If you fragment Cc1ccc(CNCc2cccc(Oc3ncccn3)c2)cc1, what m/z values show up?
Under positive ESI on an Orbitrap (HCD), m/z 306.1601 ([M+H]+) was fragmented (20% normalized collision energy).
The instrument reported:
105.0696 999
185.0708 75
200.0817 31
289.1335 98
306.1600 58
